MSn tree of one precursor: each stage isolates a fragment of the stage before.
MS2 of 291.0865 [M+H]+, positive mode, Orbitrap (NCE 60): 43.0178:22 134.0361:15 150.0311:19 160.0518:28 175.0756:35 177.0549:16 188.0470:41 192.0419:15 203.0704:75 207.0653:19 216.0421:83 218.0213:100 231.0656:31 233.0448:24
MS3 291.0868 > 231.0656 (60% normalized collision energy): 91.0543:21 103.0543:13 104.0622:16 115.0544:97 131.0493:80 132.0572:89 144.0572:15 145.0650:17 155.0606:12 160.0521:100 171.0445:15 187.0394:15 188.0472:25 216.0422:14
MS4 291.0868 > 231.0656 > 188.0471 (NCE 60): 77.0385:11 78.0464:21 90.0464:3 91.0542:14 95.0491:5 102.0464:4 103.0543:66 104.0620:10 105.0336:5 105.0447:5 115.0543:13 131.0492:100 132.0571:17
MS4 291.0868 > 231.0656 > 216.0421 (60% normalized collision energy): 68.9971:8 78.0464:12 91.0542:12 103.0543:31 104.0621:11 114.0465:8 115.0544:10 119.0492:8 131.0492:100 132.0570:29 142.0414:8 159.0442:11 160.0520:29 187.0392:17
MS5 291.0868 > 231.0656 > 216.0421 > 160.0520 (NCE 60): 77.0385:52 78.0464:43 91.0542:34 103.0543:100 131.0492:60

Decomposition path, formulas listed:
C15H15O6+ -(C2H4O2)-> C13H11O4+ -(C2H3O)-> C11H8O3+
C15H15O6+ -(C2H4O2)-> C13H11O4+ -(CH3)-> C12H8O4+ -(C2O2)-> C10H8O2+
Identify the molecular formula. C15H14O6. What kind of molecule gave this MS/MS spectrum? Naphthopyrans / Naphthopyranones. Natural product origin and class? Polyketides > Naphthalenes > Naphthalenes and derivatives. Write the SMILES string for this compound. COc1cc(O)cc2cc3c(c(O)c12)C(=O)CC(C)(O)O3. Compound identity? O8-Demethylfonsecin B. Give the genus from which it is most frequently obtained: Aspergillus.
